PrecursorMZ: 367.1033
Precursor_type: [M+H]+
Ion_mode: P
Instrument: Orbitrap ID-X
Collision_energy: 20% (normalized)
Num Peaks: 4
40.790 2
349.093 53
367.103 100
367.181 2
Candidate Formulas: C18H14N4O5 (-1.1 ppm), C13H20ClF5N2S (+1.2 ppm), C15H15FN4O6 (-4.2 ppm); 69 CHNOPSFCl formulas within 5 ppm
Formula: C18H14N4O5
Precursor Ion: C18H15N4O5+
Fragments: 349.093 C18H13N4O4+
Smiles: O=C(O)c1ccc(Nc2nccc(Nc3ccc(O)c(C(=O)O)c3)n2)cc1
